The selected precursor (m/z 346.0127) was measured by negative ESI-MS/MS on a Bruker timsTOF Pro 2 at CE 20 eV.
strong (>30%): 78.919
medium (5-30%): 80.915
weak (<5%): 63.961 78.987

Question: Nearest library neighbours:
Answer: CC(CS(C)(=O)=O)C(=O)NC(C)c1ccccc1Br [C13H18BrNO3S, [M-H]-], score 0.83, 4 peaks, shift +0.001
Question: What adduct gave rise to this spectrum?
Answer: [M-H]-
Question: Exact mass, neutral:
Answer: 347.0191
Question: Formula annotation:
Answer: C13H18BrNO3S
Question: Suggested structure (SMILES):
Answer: CC(C)(NC(=O)CCS(C)(=O)=O)c1ccccc1Br
